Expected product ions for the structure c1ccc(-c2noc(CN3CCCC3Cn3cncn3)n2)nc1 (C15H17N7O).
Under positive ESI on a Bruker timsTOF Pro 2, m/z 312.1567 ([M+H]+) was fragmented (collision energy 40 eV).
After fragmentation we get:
96.081;100|165.114;23|139.087;6
CCS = 163.9
